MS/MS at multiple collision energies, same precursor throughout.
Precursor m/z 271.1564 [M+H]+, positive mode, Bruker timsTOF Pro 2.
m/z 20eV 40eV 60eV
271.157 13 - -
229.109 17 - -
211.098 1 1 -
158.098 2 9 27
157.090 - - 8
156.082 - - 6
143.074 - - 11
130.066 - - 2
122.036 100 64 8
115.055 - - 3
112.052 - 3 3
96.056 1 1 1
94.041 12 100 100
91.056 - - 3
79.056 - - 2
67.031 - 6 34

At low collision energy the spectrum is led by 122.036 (C5H4N3O+); at high energy, 94.041 (C4H4N3+) takes over.
- Note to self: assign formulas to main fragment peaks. 229.109 C12H13N4O+; 158.098 C11H12N+; 143.074 C10H9N+; 122.036 C5H4N3O+; 94.041 C4H4N3+
- Empirical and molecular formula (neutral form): C15H18N4O
- Structure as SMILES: Cc1cccc(C(C)C)c1NC(=O)c1cnc(N)cn1
